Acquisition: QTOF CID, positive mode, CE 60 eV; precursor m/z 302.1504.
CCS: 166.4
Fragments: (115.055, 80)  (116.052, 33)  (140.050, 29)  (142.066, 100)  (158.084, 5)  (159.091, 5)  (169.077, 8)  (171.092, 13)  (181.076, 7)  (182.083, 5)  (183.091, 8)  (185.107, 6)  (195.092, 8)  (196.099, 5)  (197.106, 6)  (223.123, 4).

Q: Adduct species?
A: [M+H]+
Q: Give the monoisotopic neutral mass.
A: 301.1426
Q: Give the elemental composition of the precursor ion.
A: C16H20N3O3+
Q: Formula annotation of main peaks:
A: 195.092 C13H11N2+; 185.107 C12H13N2+; 183.091 C12H11N2+; 181.076 C12H9N2+; 171.092 C11H11N2+; 169.077 C11H9N2+; 142.066 C10H8N+; 140.050 C10H6N+
Q: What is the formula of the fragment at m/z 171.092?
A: C11H11N2+
Q: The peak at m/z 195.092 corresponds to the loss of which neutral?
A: C3H9NO3
Q: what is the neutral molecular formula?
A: C16H19N3O3
Q: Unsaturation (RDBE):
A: 9
Q: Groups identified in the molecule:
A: amide, alcohol, aniline nitrogen, benzene ring, pyridine, piperidine
Q: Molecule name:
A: 3-hydroxy-1-[3-(hydroxymethyl)quinolin-2-yl]piperidine-3-carboxamide
Q: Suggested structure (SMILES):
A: NC(=O)C1(O)CCCN(c2nc3ccccc3cc2CO)C1
